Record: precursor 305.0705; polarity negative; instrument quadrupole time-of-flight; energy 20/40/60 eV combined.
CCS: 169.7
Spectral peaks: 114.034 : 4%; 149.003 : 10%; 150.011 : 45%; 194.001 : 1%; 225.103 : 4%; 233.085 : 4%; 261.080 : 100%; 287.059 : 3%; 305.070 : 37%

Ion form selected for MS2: [M-H]-
exact_mass_neutral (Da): 306.0771
Ion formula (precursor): C15H14ClN2O3-
Give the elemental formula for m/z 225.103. C14H13N2O-
Predicted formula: C15H15ClN2O3
How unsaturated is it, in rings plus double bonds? 9
What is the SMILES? [nH]1c(C(=O)N2CCCCC2C(=O)O)cc2cc(Cl)ccc12
